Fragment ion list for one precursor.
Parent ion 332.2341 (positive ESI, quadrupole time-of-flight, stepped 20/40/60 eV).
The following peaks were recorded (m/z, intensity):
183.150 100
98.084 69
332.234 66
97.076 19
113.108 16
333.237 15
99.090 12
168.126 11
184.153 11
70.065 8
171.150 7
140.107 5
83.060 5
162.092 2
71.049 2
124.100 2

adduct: [M+H]+
neutral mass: 331.2260
precursor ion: C19H30N3O2+
fragments: 183.150 C10H19N2O+, 171.150 C9H19N2O+, 168.126 C9H16N2O+, 140.107 C8H14NO+, 113.108 C6H13N2+, 98.084 C5H10N2+, 97.076 C5H9N2+, 70.065 C4H8N+
formula: C19H29N3O2
rdbe: 7
groups: amide, tertiary amine, benzene ring, piperazine
name: N-(2-methylphenyl)-3-{4-[(oxolan-2-yl)methyl]piperazin-1-yl}propanamide
smiles: Cc1ccccc1NC(=O)CCN1CCN(CC2CCCO2)CC1
